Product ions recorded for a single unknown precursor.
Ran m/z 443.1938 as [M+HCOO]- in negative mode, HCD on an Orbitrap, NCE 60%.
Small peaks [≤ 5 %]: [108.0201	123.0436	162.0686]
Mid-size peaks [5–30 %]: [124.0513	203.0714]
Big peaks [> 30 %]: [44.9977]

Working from [M+HCOO]-: M = 443.1938 - 44.9982 = 398.1956 Da.
Only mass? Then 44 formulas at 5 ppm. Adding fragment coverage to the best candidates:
C21H26N4O4 +0.5 ppm, 100%
C14H26N10O2S -1.2 ppm, 100%
C18H27FN4O5 -2.4 ppm, 100%
C16H27ClN8O2 +2.6 ppm, 100%
C15H27N8O3P +3.1 ppm, 100%
Rather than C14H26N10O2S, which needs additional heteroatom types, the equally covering C21H26N4O4 is selected (+0.5 ppm, RDBE 11).
Candidate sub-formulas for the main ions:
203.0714 C12H11O3-, loss of C10H16N4O3
162.0686 C10H10O2-, loss of C12H17N4O4
124.0513 C5H6N3O-, loss of C17H21NO5
Fragment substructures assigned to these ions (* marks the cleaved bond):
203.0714 *C(=O)COc1cccc2c1OC(C)(C)C2
162.0686 *Oc1cccc2c1OC(C)(C)C2
124.0513 *n1cc(NC(C)=O)cn1
Final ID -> CC(=O)Nc1cnn(C2CCN(C(=O)COc3cccc4c3OC(C)(C)C4)C2)c1 | C21H26N4O4
